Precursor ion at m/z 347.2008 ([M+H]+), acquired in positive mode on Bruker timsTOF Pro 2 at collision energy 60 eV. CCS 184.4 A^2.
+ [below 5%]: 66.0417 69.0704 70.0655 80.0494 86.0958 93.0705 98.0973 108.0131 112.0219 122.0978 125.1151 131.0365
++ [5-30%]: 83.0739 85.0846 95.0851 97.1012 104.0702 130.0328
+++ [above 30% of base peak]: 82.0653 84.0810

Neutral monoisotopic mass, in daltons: 346.1926
Formula, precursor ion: C16H31N2O4S+
Base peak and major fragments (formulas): 97.1012 C7H13+; 84.0810 C5H10N+; 82.0653 C5H8N+
Which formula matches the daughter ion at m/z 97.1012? C7H13+
Anyone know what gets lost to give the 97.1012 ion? C9H18N2O4S
What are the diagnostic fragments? 84.0810 = tetrahydropyridinium (piperidine type)
Give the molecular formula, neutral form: C16H30N2O4S
What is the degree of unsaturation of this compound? 3
Functional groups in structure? carboxylic acid, tertiary amine, sulfonamide, piperidine
Tentative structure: CCN(CC(=O)O)C1CCN(S(=O)(=O)CC2CCCCC2)CC1
